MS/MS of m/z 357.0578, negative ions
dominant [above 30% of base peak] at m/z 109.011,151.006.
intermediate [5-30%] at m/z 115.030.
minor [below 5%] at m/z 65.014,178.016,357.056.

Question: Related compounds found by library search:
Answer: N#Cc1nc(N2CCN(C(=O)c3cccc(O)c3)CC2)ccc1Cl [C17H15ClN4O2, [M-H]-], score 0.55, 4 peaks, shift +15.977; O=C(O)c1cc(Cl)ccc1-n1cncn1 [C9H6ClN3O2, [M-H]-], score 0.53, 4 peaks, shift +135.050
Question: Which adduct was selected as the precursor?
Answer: [M-H]-
Question: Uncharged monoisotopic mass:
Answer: 358.0655
Question: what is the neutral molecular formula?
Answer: C17H15ClN4OS
Question: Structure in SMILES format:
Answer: O=C(NCCSc1ccccc1)c1cc(-n2cnnc2)ccc1Cl
Question: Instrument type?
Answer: Orbitrap ID-X, MSn scans merged into one pseudo-MS2
Question: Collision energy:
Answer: NCE 15/20/40/60 merged
